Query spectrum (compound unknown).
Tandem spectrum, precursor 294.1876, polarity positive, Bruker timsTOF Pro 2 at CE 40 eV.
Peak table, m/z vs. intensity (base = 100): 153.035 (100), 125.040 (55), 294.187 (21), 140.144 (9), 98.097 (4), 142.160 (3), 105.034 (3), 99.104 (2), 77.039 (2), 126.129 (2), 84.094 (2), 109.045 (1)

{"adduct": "[M+H]+", "neutral_mass": "293.1791", "precursor_ion": "C17H25FNO2+", "fragments": "153.035 C8H6FO2+; 140.144 C9H18N+; 125.040 C7H6FO+", "diagnostic_ions": "105.034 = benzoyl", "formula": "C17H24FNO2", "rdbe": "6", "groups": "carboxylic acid, tertiary amine, benzene ring, piperidine, aryl fluoride", "smiles": "CC(C)C1(C)CCN(Cc2ccc(C(=O)O)c(F)c2)CC1"}
